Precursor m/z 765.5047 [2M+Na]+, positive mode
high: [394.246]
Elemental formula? C22H33N3O2
Rings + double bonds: 8
MS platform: Bruker timsTOF Pro 2
Collision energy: 20 eV
CCS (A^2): 277.7
